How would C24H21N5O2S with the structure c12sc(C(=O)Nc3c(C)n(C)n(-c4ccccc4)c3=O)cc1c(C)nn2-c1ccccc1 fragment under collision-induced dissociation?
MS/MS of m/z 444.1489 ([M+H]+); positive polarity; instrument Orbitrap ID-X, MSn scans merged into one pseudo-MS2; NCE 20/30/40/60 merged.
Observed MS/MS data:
51.0229 237
53.0386 29
56.0495 23
68.9793 73
77.0386 87 C6H5+
95.0491 431
105.0447 56
110.0059 67
128.0494 929
169.0761 70 C11H9N2+
172.0217 108
186.0373 39
212.0404 23 C12H8N2S+
213.0483 77 C12H9N2S+
227.0639 25
230.0927 25 C12H12N3O2+
241.0431 999 C13H9N2OS+
426.1382 84 C24H20N5OS+
444.1484 41 C24H22N5O2S+
